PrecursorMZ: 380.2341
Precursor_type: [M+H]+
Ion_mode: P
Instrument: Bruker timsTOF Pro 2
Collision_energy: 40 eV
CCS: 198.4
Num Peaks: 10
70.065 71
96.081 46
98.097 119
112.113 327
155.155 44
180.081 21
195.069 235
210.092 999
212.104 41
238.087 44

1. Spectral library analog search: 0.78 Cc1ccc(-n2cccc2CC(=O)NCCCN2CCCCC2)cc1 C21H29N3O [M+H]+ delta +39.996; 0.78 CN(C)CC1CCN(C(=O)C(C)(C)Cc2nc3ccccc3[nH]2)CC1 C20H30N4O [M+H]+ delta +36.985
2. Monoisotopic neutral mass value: 379.2260
3. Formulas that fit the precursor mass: C17H35Cl2N5 (-0.3 ppm), C23H29N3O2 (+2.2 ppm), C21H28F3N3 (+8.7 ppm); 36 CHNOPSFCl formulas within 10 ppm
4. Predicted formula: C23H29N3O2
5. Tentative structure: c1cccc2ccc(OC)c(-c3cc(CN4CCC(NC(C)C)CC4)on3)c12
